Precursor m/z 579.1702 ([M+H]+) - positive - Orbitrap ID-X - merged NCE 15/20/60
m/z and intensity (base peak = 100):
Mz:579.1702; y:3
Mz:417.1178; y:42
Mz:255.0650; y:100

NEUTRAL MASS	578.1636
FORMULA	C27H30O14
RDBE	13
GROUPS	phenol; alcohol; glycoside; benzene ring
SMILES	OC1C(Oc2cc(O)c3c(=O)cc(-c4ccccc4)oc3c2)OC(COC2OC(CO)C(O)C(O)C2O)C(O)C1O
NAME	Chrysin 7-O-beta-gentiobioside
